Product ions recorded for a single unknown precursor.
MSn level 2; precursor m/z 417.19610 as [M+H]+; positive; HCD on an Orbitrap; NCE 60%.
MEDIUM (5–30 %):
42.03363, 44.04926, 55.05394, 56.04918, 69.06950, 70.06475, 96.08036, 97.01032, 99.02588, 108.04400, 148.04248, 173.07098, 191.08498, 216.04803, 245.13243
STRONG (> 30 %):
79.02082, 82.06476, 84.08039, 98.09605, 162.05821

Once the [M+H]+ adduct is accounted for, M = 417.19610 - 1.0073 = 416.1888 Da.
65 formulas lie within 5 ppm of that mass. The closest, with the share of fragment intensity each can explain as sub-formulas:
C12H30FN8O3PS +1.2 ppm, 97%
C18H29FN4O4S -1.3 ppm, 98%
C21H28N4O3S +1.5 ppm, 100%
C11H26F2N10O3S +2.4 ppm, 97%
C19H33N2O4PS -2.5 ppm, 97%
We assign C21H28N4O3S, which fits the MS/MS peaks best (+1.5 ppm; RDBE = 10).
Fragment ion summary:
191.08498 C7H15N2O2S+, loss of C14H14N2O
162.05821 C6H12NO2S+, loss of C15H17N3O
98.09605 C6H12N+, loss of C15H17N3O3S
84.08039 C5H10N+, loss of C16H19N3O3S
82.06476 C5H8N+, loss of C16H21N3O3S
70.06475 C4H8N+, loss of C17H21N3O3S; pyrrolinium (proline/pyrrolidine immonium)
55.05394 C4H7+, loss of C17H22N4O3S
Thus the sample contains 1-[(3-{[(6-phenylpyridazin-3-yl)oxy]methyl}pyrrolidin-1-yl)sulfonyl]azepane (C21H28N4O3S), drawn as O=S(=O)(N1CCCCCC1)N1CCC(COc2ccc(-c3ccccc3)nn2)C1.
